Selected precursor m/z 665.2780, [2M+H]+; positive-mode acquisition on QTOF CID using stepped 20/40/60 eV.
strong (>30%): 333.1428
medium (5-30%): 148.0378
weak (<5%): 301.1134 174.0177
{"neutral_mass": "332.1348", "formula": "C15H19F3N2O3", "groups": "amide, methoxy, pyridine, morpholine, trifluoromethyl", "smiles": "COCC1CN(C(=O)c2ccncc2C(F)(F)F)CC(C)(C)O1"}
